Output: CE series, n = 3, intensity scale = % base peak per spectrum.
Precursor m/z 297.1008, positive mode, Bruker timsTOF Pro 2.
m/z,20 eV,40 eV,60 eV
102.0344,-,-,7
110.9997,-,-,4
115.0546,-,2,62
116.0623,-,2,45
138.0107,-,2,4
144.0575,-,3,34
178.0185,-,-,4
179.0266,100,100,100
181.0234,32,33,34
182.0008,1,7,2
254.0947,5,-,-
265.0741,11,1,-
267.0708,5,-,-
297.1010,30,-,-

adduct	[M+H]+
fragments	265.0741 C13H14ClN2O2+; 179.0266 C10H8ClO+; 116.0623 C9H8+; 115.0546 C9H7+
formula	C14H17ClN2O3
smiles	COCCN1C(=O)NC2CC1(C)Oc1c(Cl)cccc12
